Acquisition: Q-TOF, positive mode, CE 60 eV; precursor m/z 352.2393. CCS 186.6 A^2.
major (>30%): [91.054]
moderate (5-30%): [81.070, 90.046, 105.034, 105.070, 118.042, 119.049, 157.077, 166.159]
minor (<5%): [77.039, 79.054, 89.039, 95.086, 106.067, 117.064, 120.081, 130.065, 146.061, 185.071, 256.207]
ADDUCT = [M+H]+
NEUTRAL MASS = 351.2311
PRECURSOR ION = C22H30N3O+
FORMULA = C22H29N3O
RDBE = 10
SMILES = CC1CCN(C(=O)c2ccc(Cn3cccn3)cc2)CC12CCCCC2
